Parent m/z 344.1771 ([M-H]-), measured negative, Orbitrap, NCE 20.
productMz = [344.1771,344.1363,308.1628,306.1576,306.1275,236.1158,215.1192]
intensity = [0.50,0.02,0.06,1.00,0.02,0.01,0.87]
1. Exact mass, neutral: 345.1841
2. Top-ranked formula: C22H23N3O
3. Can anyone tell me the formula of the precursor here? C22H22N3O-
4. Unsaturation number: 13
